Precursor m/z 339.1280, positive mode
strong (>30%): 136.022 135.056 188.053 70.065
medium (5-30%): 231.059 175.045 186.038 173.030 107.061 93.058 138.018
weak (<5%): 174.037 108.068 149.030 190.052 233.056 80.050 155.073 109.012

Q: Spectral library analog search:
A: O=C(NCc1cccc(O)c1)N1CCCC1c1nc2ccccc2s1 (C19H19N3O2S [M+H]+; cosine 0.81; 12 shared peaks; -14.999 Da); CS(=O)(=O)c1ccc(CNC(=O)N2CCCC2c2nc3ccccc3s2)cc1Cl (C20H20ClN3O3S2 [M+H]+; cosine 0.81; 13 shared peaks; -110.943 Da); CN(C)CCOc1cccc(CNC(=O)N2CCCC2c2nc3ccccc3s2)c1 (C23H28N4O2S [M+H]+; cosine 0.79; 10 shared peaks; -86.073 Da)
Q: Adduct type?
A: [M+H]+
Q: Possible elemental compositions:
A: C12H23ClF4N2S (+0.2 ppm), C18H18N4OS (+1.7 ppm), C14H24ClFN2O2S (-7.0 ppm); 70 CHNOPSFCl formulas within 10 ppm
Q: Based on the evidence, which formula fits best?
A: C18H18N4OS
Q: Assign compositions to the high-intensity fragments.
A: 231.059 C12H11N2OS+, 188.053 C11H10NS+, 136.022 C7H6NS+, 135.056 C7H7N2O+, 70.065 C4H8N+
Q: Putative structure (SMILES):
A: n1ccc(CNC(=O)N2CCCC2c2nc3ccccc3s2)cc1
Q: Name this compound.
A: 2-(1,3-benzothiazol-2-yl)-N-[(pyridin-4-yl)methyl]pyrrolidine-1-carboxamide
Q: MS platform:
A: Bruker timsTOF Pro 2
Q: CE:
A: 40 eV
Q: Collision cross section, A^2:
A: 180.3
